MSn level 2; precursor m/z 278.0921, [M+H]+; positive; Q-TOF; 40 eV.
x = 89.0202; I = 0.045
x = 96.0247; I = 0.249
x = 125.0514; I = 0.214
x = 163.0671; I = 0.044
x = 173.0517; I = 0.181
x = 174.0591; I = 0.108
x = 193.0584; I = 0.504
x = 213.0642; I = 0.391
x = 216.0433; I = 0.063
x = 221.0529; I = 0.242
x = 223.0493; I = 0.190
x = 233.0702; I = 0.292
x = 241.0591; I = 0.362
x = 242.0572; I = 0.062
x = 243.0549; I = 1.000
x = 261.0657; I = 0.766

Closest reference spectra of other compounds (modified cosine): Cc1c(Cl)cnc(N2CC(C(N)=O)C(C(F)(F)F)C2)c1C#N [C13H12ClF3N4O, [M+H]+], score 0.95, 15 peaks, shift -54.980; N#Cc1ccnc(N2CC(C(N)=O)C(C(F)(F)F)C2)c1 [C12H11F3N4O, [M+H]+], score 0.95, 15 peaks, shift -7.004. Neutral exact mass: 277.0838. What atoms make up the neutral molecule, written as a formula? C11H11F4N3O. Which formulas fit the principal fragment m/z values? 261.0657 C11H9F4N2O+, 243.0549 C11H7F4N2+, 241.0591 C11H8F3N2O+. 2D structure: NC(=O)C1CN(c2ncccc2F)CC1C(F)(F)F.
